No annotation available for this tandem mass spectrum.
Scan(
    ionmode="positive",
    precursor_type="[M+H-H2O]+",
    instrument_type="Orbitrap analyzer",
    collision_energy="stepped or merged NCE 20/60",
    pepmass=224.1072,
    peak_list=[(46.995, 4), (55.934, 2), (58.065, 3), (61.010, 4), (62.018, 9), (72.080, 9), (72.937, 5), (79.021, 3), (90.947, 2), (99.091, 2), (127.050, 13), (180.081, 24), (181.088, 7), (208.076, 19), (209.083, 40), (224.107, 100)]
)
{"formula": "C15H15NO2", "smiles": "c1cc(C)c(C)c(Nc2ccccc2C(=O)O)c1", "name": "mefenamic acid"}
